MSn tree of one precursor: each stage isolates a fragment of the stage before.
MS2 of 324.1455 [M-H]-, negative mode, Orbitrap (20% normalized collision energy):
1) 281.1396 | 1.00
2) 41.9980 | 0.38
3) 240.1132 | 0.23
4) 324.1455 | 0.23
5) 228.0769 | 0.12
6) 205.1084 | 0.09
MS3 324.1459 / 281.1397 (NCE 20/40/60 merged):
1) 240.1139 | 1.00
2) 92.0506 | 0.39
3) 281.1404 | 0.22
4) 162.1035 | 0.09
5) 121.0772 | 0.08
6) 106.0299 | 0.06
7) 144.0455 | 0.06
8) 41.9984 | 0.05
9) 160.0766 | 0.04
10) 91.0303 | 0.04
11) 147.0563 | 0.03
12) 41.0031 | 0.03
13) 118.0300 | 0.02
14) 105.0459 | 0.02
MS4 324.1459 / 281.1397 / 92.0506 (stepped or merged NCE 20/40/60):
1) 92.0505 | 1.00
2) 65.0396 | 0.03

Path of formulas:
C17H18N5O2-, minus CHNO gives C16H17N4O-, minus C10H11N3O gives C6H6N-
Question: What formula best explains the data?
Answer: C17H19N5O2
Question: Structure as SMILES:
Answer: CC1=C(C(=O)Nc2ccccc2)C(c2cn(C)nc2C)NC(=O)N1
